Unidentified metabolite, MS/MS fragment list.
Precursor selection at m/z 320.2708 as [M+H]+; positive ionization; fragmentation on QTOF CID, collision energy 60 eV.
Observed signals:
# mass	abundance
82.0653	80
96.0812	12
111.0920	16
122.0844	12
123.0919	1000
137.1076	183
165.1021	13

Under [M+H]+, neutral M equals 320.2708 - 1.0073 = 319.2635 Da.
Mass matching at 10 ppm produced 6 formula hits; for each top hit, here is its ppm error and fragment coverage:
C16H34FN3O2 +0.1 ppm, 0%
C17H38NO2P -1.5 ppm, 92%
C18H38ClNO -2.1 ppm, 1%
C19H33N3O +3.6 ppm, 100%
C12H30FN9 +8.5 ppm, 10%
Assigning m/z 111.0920 as C6H11N2+ works for C19H33N3O; the same peak has no subformula in C17H38NO2P.
Most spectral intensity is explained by C19H33N3O; it sits at +3.6 ppm with RDBE 5.
Fragment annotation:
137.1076 C8H13N2+, loss of C11H21NO
123.0919 C7H11N2+, loss of C12H23NO
82.0653 C5H8N+, loss of C14H26N2O
Assigned: 1-(2-tert-butylazepan-1-yl)-3-(1,3,5-trimethyl-1H-pyrazol-4-yl)propan-1-one / C19H33N3O / Cc1nn(C)c(C)c1CCC(=O)N1CCCCCC1C(C)(C)C
